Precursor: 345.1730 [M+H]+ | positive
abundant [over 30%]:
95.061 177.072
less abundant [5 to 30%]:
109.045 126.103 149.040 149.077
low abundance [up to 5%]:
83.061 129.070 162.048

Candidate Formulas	C19H25N2O2P (+1.0 ppm), C18H21FN4O2 (+2.5 ppm), C18H30ClO2P (-4.3 ppm), C20H24O5 (+9.7 ppm); 54 CHNOPSFCl formulas within 10 ppm
Formula	C18H21FN4O2
Fragments	177.072 C11H10FO+, 149.077 C10H10F+, 149.040 C9H6FO+, 126.103 C6H12N3+, 109.045 C7H6F+, 83.061 C4H7N2+
Diagnostic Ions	109.045 = fluorobenzyl
Groups	urea, benzene ring, furan, pyrazole, aryl fluoride
Smiles	Cc1c(C(C)NC(=O)N(C)Cc2cnn(C)c2)oc2ccc(F)cc12
Name	1-[1-(5-fluoro-3-methyl-1-benzofuran-2-yl)ethyl]-3-methyl-3-[(1-methyl-1H-pyrazol-4-yl)methyl]urea
Instrument	Bruker timsTOF Pro 2
Collision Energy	40 eV
Ccs	174.1
